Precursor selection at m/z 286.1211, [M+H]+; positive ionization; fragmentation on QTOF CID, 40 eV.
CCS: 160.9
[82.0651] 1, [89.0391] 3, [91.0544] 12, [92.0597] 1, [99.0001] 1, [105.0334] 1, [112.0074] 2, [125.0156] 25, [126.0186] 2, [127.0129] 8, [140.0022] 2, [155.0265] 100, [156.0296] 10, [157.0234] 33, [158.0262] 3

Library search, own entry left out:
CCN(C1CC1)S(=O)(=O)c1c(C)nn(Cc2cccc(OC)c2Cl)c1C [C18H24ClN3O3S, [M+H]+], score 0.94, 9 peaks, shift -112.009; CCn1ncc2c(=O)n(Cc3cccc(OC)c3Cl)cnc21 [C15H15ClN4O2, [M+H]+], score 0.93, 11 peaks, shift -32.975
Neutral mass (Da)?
285.1132
Formula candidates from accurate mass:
C10H21FNO5P (-1.1 ppm), C14H20ClNO3 (+2.3 ppm), C13H20NO4P (+2.9 ppm), C10H18F3N3OS (+5.5 ppm), C13H17F2N3S (+9.5 ppm); 29 CHNOPSFCl formulas within 10 ppm
Suggest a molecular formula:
C14H20ClNO3
Best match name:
[(2S,4S)-1-[(2-chloro-5-methoxyphenyl)methyl]-4-methoxypyrrolidin-2-yl]methanol
Output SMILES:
COc1ccc(Cl)c(CN2CC(OC)CC2CO)c1
